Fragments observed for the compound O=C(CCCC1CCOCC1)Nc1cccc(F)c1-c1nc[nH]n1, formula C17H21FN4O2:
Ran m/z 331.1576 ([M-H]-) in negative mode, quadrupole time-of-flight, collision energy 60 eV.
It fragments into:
Abundant (>30%): m/z 115.0300, 157.0518 [C8H5N4-], 177.0583 [C8H6FN4-]
Less abundant (5-30%): m/z 128.0378 [C8H4N2-], 129.0419
Low abundance (<5%): m/z 102.0351, 135.0364
CCS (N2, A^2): 176.0
